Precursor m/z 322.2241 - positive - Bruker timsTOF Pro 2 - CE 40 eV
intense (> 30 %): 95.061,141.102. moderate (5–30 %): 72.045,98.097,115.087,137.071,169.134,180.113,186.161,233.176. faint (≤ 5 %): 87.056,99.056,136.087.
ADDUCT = [M+H]+
NEUTRAL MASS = 321.2165
FRAGMENTS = 169.134 C9H17N2O+, 141.102 C7H13N2O+, 95.061 C5H7N2+
FORMULA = C16H27N5O2
RDBE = 6
GROUPS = amide, urea, piperazine, pyrazole
SMILES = CN(C)C(=O)N1CCN(C(=O)CCc2cnn(C)c2)C(C)(C)C1
